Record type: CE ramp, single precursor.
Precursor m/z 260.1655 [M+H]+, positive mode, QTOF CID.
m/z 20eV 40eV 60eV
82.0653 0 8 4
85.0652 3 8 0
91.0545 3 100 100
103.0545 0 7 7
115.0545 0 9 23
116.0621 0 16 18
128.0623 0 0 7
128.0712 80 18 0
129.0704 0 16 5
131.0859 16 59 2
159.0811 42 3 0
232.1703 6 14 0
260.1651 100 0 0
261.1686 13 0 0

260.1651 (C16H22NO2+) is most intense at low collision energy but is overtaken by 91.0545 (C7H7+) at high collision energy.
fragments: 232.1703 C15H22NO+, 159.0811 C11H11O+, 131.0859 C10H11+, 129.0704 C10H9+, 128.0712 C6H10NO2+, 116.0621 C9H8+, 115.0545 C9H7+, 91.0545 C7H7+
formula: C16H21NO2
smiles: O=C(N1CCC(CO)C1)C1(Cc2ccccc2)CC1
name: [1-(1-benzylcyclopropanecarbonyl)pyrrolidin-3-yl]methanol
